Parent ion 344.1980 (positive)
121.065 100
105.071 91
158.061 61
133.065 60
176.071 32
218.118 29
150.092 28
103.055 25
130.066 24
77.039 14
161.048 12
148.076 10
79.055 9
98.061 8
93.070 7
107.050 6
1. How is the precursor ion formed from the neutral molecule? [M+H]+
2. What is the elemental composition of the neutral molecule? C19H25N3O3
3. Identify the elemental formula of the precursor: C19H26N3O3+
4. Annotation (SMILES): CC(C)(C)c1noc(CCCC(=O)N2CCc3ccc(O)cc3C2)n1
5. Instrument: Bruker timsTOF Pro 2
6. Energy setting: 60 eV
7. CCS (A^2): 188.5
